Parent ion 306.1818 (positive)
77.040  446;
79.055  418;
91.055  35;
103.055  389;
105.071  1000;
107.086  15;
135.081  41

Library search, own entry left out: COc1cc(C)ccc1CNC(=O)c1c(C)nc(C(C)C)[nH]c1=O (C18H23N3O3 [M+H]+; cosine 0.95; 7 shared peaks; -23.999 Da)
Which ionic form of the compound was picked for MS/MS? [M+H]+
Anyone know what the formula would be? C16H23N3O3
Ring/double-bond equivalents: 7
Structural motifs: amide, lactam, methoxy, tertiary amine, benzene ring, piperazine
Top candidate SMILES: COc1ccc(C)cc1CN(C)CC(=O)N1CCNC(=O)C1
Instrument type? Bruker timsTOF Pro 2
Energy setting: 60 eV
Collision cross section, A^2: 171.8
